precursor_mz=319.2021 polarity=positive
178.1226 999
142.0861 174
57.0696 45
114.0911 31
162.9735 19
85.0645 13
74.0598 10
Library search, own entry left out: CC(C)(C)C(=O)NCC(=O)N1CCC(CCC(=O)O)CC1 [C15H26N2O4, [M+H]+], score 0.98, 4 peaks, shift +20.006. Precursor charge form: [M+H]+. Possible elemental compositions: C11H26N8OS (-0.6 ppm), C18H26N2O3 (+1.5 ppm), C15H27FN2O4 (-2.1 ppm), C8H24F2N8O3 (+2.8 ppm), C17H31ClO3 (-4.2 ppm); 9 CHNOPSFCl formulas within 5 ppm. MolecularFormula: C18H26N2O3. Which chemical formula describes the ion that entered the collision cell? C18H27N2O3+. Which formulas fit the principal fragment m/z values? 178.1226 C11H16NO+, 142.0861 C7H12NO2+, 114.0911 C6H12NO+, 57.0696 C4H9+. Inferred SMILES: C1C(Cc2ccccc2)OCCN1C(=O)CNC(=O)C(C)(C)C. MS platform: Orbitrap ID-X. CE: NCE 20%.
